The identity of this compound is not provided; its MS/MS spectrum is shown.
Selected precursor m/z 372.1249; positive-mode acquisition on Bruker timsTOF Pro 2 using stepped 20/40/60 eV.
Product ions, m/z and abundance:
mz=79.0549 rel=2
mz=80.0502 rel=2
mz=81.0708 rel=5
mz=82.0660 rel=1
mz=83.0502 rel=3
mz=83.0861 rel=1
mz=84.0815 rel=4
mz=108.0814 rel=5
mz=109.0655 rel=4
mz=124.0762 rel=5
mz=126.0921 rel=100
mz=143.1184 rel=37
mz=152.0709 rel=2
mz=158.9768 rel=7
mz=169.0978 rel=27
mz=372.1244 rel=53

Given [M+H]+, one obtains M = 372.1249 - 1.0073 = 371.1176 Da.
My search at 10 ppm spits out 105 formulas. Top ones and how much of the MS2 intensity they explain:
C13H18FN7O3S +0.1 ppm, 100%
C14H22N5O3PS -1.3 ppm, 100%
C17H23Cl2N3O2 +2.4 ppm, 100%
Tied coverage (C17H23Cl2N3O2 / C13H18FN7O3S). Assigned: C17H23Cl2N3O2 | +2.4 ppm | RDBE 7
The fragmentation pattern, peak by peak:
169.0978 C8H13N2O2+, loss of C9H11Cl2N
158.9768 C7H5Cl2+, loss of C10H19N3O2
143.1184 C7H15N2O+, loss of C10H9Cl2NO
126.0921 C7H12NO+, loss of C10H12Cl2N2O
124.0762 C7H10NO+, loss of C10H14Cl2N2O
109.0655 C7H9O+, loss of C10H15Cl2N3O
108.0814 C7H10N+, loss of C10H14Cl2N2O2
84.0815 C5H10N+, loss of C12H14Cl2N2O2; tetrahydropyridinium (piperidine type)
81.0708 C6H9+, loss of C11H15Cl2N3O2
We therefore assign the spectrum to c1(C(C)CNC(=O)N2CCCC(CC(N)=O)C2)c(Cl)cccc1Cl, a compound of formula C17H23Cl2N3O2.
